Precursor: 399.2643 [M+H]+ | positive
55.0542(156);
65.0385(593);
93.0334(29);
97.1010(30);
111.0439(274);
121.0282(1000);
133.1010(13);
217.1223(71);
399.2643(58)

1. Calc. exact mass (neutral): 398.2569
2. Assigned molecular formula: C24H34N2O3
3. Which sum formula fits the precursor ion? C24H35N2O3+
4. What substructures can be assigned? amide, secondary amine, benzene ring, piperidine, pyrrolidine
5. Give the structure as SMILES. O=C(c1ccc(OCC2CCCCC2)cc1)N1CC2(CCNCC2)C2COCC21
6. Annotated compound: rac-(3aR,6aS)-1-[4-(cyclohexylmethoxy)benzoyl]-hexahydrospiro[furo[3,4-b]pyrrole-3,4'-piperidine]
7. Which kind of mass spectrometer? Orbitrap ID-X, MSn scans merged into one pseudo-MS2
8. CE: stepped or merged NCE 20/40/45/60
